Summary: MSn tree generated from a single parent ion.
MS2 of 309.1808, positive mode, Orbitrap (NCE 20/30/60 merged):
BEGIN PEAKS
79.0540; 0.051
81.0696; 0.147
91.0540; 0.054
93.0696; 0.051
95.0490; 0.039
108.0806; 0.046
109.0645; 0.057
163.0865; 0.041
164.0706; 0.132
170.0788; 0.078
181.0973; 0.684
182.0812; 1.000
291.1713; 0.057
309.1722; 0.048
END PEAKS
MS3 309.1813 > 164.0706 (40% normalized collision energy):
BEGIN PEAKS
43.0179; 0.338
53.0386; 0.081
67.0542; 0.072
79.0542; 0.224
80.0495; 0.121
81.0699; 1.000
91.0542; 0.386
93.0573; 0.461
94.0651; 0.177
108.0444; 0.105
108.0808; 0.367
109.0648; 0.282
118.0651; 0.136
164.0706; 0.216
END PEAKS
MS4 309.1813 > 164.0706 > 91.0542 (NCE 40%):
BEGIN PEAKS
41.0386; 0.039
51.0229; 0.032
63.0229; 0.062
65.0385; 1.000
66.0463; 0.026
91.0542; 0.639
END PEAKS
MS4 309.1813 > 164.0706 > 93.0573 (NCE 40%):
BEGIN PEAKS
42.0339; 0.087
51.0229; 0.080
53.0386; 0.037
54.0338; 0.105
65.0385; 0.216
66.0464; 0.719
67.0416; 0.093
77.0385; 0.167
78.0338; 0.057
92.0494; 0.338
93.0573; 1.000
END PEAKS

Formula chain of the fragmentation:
C16H25N2O4+ -(C7H15NO2)-> C9H10NO2+ -(C2H3NO2)-> C7H7+
C16H25N2O4+ -(C7H15NO2)-> C9H10NO2+ -(C3H3O2)-> C6H7N+
Precursor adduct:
[M+H]+
Write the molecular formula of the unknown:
C16H24N2O4
What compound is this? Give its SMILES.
CCc1[nH]c(=O)c(C(=O)NC2(CCO)CCOCC2)cc1C
